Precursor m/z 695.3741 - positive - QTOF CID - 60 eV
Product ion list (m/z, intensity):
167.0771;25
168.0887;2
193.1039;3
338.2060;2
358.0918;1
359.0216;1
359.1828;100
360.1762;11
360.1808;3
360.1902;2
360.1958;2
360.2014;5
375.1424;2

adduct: [2M+Na]+
formula: C15H24N6O3
rdbe: 7
smiles: CCc1nc2n(n1)CCCC2NC(=O)N1CCOC(C(=O)NC)C1
